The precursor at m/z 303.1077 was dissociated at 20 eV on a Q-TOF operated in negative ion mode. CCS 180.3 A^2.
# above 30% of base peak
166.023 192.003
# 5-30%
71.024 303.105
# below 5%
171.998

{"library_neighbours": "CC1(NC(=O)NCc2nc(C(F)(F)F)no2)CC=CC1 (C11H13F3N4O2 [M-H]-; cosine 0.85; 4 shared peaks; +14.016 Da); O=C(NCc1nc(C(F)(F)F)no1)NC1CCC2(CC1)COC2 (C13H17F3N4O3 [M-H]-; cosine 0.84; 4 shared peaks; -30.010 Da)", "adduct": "[M-H]-", "formula": "C12H15F3N4O2", "fragments": "192.003 C5HF3N3O2-; 171.998 C5F2N3O2-; 166.023 C4H3F3N3O-; 71.024 C2H3N2O-", "rdbe": "6", "smiles": "FC(F)(F)c1noc(CNC(=O)NC2CCC=CCC2)n1"}
